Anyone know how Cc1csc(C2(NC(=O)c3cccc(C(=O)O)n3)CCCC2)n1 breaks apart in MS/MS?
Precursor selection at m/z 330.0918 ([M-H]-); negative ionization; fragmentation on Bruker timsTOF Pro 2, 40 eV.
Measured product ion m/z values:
70.995 6
78.034 11 C5H4N-
98.006 100 C4H4NS-
121.042 2 C6H5N2O-
166.067 3
233.074 30
252.112 3
286.091 3
286.104 10 C15H16N3OS-
Collision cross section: 201.7
